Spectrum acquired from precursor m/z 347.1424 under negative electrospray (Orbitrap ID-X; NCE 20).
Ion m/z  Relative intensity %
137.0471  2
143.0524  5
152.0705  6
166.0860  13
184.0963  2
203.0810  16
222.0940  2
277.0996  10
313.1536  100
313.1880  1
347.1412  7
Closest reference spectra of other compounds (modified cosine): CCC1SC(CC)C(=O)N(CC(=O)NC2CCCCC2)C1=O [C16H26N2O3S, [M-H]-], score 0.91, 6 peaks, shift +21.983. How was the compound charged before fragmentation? [M-H]-. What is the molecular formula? C18H24N2O3S. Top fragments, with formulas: 313.1536 C18H21N2O3-, 203.0810 C11H11N2O2-, 166.0860 C9H12NO2-, 152.0705 C8H10NO2-, 143.0524 C7H11OS-. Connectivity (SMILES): CCC1SC(CC)C(=O)N(CC(=O)Nc2cccc(C)c2C)C1=O.
